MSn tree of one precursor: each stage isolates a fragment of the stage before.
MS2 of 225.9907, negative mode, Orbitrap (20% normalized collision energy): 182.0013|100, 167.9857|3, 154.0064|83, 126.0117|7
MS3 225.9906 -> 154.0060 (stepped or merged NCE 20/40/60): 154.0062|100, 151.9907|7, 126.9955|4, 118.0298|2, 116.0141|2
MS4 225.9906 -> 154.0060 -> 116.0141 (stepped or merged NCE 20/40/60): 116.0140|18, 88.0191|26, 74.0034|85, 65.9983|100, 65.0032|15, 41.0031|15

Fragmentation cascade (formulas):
C9H5ClNO4- -(C2O3)-> C7H5ClNO- -(ClH3)-> C7H2NO-
Precursor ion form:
[M-H]-
Molecular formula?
C9H6ClNO4
Structure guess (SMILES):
O=C(O)Cn1c(=O)oc2ccc(Cl)cc21
